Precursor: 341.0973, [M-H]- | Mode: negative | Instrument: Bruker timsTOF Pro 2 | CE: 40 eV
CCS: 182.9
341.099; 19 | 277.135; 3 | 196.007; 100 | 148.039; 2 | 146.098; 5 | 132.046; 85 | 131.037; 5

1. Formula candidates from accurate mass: C18H18N2O3S (+2.2 ppm), C9H23N6O2PS2 (-4.6 ppm), C11H19FN2O9 (-8.4 ppm); 88 CHNOPSFCl formulas within 10 ppm
2. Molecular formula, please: C18H18N2O3S
3. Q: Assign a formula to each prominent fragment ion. 196.007 C8H6NO3S-, 146.098 C10H12N-, 132.046 C8H6NO-, 131.037 C8H5NO-
4. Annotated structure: O=C1Cc2cc(S(=O)(=O)Nc3cccc4c3CCCC4)ccc2N1
5. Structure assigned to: 2-oxo-N-(5,6,7,8-tetrahydronaphthalen-1-yl)-2,3-dihydro-1H-indole-5-sulfonamide
